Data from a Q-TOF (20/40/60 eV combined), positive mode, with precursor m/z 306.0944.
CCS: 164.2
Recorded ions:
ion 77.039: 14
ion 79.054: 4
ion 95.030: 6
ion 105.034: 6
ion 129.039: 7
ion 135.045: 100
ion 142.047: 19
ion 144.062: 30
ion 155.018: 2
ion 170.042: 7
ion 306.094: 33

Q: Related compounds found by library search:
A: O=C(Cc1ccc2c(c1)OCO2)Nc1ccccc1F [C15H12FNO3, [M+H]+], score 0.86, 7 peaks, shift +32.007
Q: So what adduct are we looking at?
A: [M+H]+
Q: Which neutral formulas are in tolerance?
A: C10H21ClFNO4S (+2.4 ppm), C16H13F2NO3 (+2.5 ppm), C9H16N5O5P (-5.8 ppm), C12H20NO4PS (+6.7 ppm); 49 CHNOPSFCl formulas within 10 ppm
Q: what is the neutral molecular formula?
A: C16H13F2NO3
Q: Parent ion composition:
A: C16H14F2NO3+
Q: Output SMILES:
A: c1cc2c(cc1CC(=O)N(C)c1c(F)cccc1F)OCO2
